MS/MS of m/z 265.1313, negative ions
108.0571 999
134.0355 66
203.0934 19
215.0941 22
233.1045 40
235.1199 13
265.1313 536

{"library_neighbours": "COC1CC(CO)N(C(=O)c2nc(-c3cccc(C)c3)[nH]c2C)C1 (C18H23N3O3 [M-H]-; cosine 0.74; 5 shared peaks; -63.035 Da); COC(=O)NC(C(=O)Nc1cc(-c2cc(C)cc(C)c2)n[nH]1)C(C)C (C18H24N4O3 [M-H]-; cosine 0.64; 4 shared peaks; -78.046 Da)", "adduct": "[M-H]-", "formula": "C12H18N4O3", "fragments": "233.1045 C11H13N4O2-; 134.0355 C6H4N3O-; 108.0571 C5H6N3-", "smiles": "COC1CC(CO)N(C(=O)Nc2ccnnc2C)C1", "name": "(2S,4S)-2-(hydroxymethyl)-4-methoxy-N-(3-methylpyridazin-4-yl)pyrrolidine-1-carboxamide", "instrument": "Bruker timsTOF Pro 2", "collision_energy": "20/40/60 eV combined", "ccs": "163.1"}
